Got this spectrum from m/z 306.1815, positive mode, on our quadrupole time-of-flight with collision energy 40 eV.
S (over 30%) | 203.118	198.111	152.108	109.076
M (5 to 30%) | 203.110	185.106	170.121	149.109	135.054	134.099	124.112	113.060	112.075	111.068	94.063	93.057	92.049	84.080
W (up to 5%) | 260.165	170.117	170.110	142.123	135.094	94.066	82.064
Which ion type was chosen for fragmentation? [M+H]+. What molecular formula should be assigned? C16H23N3O3. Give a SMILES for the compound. CCC(C(=O)O)N1CCC(C(=O)Nc2ccc(C)cn2)CC1.
